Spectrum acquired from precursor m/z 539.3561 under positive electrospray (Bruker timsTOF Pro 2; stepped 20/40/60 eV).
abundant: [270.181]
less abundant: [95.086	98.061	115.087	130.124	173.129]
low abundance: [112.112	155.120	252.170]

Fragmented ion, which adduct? [2M+H]+
What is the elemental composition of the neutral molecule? C13H23N3O3
Connectivity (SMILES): CN1CC(NC(=O)NCC2CCC(C)(C)O2)CC1=O
